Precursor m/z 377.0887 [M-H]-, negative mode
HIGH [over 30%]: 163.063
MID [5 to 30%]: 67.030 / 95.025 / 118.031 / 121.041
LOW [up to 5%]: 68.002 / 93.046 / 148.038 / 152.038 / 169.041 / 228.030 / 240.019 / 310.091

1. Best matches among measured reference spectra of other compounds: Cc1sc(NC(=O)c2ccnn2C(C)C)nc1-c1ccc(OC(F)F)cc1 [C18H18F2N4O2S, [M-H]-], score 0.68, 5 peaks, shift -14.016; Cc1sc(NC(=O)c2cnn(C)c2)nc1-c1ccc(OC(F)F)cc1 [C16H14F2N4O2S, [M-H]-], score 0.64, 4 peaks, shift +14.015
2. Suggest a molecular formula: C17H16F2N4O2S
3. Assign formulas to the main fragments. 228.030 C10H8F2NOS-; 121.041 C6H5N2O-; 67.030 C3H3N2-
4. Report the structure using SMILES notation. c1(OC(F)F)ccc(-c2nc(NC(=O)C(C)n3ccnc3)sc2C)cc1
5. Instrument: Bruker timsTOF Pro 2
6. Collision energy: 60 eV
7. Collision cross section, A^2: 194.7
